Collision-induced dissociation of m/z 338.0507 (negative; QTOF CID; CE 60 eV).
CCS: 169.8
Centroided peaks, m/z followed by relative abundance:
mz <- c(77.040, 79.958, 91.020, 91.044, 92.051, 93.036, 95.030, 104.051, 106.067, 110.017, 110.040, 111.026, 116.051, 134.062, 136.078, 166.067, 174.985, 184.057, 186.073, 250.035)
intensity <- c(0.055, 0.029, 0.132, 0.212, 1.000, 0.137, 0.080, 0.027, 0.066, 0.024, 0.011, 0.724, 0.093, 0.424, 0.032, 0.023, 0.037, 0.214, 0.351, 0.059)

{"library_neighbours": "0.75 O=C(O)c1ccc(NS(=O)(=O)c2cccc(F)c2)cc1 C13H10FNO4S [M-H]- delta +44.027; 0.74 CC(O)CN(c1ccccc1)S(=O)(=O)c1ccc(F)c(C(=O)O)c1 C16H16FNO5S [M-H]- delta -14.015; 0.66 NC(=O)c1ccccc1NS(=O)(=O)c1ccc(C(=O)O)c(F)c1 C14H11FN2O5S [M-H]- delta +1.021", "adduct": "[M-H]-", "neutral_mass": "339.0577", "formula": "C15H14FNO5S", "fragments": "116.051 C8H6N-, 111.026 C6H4FO-, 95.030 C6H4F-", "groups": "carboxylic acid, alcohol, aniline nitrogen, sulfonamide, benzene ring, aryl fluoride", "smiles": "O=C(O)c1cc(F)cc(S(=O)(=O)N(CCO)c2ccccc2)c1"}
